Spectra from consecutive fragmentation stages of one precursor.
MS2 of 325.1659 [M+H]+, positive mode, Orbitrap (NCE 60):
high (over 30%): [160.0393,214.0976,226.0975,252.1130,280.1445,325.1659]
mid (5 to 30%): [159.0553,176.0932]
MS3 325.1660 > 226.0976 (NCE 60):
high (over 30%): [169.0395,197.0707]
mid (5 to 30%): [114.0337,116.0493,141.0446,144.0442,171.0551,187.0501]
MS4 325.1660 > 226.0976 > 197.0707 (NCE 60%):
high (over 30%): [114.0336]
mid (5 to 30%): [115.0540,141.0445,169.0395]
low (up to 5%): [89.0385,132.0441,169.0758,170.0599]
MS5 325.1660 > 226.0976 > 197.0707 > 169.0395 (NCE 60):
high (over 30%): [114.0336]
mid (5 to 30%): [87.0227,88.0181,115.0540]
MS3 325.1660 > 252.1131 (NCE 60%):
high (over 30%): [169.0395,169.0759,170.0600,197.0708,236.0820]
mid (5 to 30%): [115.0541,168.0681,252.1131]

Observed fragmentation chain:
C18H21N4O2+ -(C5H9NO)-> C13H12N3O+ -(CH3N)-> C12H9N2O+ -(C2H4)-> C10H5N2O+
C18H21N4O2+ -(C3H7NO)-> C15H14N3O+
FORMULA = C18H20N4O2
SMILES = CCc1nc(N2CCC(C(N)=O)CC2)c2oc3ccccc3c2n1
